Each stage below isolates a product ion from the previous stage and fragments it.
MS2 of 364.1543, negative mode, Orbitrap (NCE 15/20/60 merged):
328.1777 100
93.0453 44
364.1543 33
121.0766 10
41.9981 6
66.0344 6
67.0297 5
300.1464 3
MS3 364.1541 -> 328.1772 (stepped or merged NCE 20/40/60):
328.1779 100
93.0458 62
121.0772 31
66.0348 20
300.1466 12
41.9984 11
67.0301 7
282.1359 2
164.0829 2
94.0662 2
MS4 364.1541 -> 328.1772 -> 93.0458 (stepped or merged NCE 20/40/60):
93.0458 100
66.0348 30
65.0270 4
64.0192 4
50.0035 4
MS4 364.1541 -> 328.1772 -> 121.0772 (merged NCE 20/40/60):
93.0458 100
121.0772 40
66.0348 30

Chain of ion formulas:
C17H23ClN5O2- -(ClH)-> C17H22N5O2- -(C12H17N3O2)-> C5H5N2-
C17H23ClN5O2- -(ClH)-> C17H22N5O2- -(C10H13N3O2)-> C7H9N2-
ADDUCT	[M+Cl]-
FORMULA	C17H23N5O2
SMILES	C(C1CC(O)C(NC(=O)c2[nH]ncc2C2CCC2)C1)n1cccn1
